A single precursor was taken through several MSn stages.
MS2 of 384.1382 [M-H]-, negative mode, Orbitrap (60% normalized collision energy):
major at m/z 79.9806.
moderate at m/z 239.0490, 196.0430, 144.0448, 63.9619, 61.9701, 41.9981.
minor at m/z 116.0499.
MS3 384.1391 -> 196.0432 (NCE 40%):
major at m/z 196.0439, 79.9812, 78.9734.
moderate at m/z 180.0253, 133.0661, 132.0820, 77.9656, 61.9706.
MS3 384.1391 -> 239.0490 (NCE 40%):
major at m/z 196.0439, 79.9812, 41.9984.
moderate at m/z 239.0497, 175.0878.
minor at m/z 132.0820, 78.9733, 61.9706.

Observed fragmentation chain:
C20H22N3O3S- -(C11H12N2O)-> C9H10NO2S-
C20H22N3O3S- -(C10H11N)-> C10H11N2O3S-
1. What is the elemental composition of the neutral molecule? C20H23N3O3S
2. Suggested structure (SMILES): c12ccccc1C(NC(=O)c1cc3c(c(S(N)(=O)=O)c1)CCC3)CN(C)C2
